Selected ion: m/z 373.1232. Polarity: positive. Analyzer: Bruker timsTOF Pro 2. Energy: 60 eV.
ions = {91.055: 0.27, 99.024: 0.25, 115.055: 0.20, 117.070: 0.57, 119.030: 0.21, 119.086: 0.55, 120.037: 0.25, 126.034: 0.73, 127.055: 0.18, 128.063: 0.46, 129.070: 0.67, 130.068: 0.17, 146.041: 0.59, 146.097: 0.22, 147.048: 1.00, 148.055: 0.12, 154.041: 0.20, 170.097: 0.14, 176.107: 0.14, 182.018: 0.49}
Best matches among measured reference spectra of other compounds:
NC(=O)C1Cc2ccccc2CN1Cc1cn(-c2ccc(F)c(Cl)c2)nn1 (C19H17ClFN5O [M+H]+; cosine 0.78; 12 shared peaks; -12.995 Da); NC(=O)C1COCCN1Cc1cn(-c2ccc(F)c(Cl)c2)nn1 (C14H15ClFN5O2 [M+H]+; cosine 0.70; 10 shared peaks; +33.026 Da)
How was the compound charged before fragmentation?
[M+H]+
MONOISOTOPIC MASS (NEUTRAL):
372.1153
State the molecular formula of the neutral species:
C19H18ClFN4O
Which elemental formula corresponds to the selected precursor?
C19H19ClFN4O+
Annotated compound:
(2-{[1-(3-chloro-4-fluorophenyl)-1H-1,2,3-triazol-4-yl]methyl}-1,2,3,4-tetrahydroisoquinolin-1-yl)methanol
Which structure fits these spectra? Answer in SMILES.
OCC1c2ccccc2CCN1Cc1cn(-c2ccc(F)c(Cl)c2)nn1
